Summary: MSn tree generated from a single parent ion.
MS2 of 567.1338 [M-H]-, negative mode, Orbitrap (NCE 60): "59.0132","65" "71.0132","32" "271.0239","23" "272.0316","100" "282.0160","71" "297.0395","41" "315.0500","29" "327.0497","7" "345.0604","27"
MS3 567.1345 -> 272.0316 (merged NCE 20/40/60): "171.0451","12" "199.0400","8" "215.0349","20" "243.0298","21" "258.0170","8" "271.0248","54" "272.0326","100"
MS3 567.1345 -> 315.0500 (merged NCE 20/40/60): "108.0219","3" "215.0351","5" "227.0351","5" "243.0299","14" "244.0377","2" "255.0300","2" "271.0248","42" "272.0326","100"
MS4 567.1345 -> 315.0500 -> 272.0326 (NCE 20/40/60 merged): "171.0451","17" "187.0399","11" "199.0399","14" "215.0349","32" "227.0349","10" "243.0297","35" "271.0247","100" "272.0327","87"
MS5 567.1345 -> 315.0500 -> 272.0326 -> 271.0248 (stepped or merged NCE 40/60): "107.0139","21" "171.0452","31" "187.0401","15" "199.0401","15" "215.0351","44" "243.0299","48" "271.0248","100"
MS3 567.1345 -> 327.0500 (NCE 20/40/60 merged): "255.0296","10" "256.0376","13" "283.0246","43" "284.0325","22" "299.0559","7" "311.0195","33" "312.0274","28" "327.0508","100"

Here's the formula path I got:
C25H27O15- -(C11H19O9)-> C14H8O6-
C25H27O15- -(C9H16O8)-> C16H11O7- -(C2H3O)-> C14H8O6- -(H)-> C14H7O6-
C25H27O15- -(C8H16O8)-> C17H11O7-
Formula	C25H28O15
Np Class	Shikimates and Phenylpropanoids > Xanthones > Plant xanthones
Smiles	OC1C(O)C(CO)OC(c2c(O)cc3oc4cc(O)c(OC)cc4c(=O)c3c2O)C1OC1OCC(O)(CO)C1O
Name	Polygalaxanthone XI
Reported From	Polygala tenuifolia
